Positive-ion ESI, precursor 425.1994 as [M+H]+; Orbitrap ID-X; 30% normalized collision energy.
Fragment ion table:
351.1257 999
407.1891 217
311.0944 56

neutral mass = 424.1918
precursor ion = C25H30ClN2O2+
fragments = 407.1891 C25H28ClN2O+; 351.1257 C21H20ClN2O+; 311.0944 C18H16ClN2O+
neutral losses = H2O (water) to 407.1891
formula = C25H29ClN2O2
rdbe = 12
groups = methoxy; benzene ring; pyrazole; aryl chloride
smiles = COc1ccccc1-n1nc(C2CC(C)(C)OC(C)(C)C2)cc1-c1ccc(Cl)cc1
name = Cav 2.2 blocker 1
